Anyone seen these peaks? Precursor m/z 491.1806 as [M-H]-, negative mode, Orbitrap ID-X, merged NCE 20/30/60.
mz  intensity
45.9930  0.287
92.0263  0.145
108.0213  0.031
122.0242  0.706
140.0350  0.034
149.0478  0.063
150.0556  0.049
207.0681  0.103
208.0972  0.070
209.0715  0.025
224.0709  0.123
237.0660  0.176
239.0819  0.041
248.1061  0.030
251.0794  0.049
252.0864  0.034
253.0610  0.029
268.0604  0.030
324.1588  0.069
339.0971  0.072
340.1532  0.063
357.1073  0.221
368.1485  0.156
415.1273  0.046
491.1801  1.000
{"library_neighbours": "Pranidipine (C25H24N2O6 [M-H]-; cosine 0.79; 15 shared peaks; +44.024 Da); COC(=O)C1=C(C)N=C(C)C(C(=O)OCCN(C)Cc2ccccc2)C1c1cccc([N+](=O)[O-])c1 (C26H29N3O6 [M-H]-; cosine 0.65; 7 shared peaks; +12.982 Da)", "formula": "C27H28N2O7", "class": "Pyridines and derivatives / Hydropyridines", "smiles": "COCCOC(=O)C1=C(C)NC(C)=C(C(=O)OCC=Cc2ccccc2)C1c1cccc([N+](=O)[O-])c1", "name": "cilnidipine"}
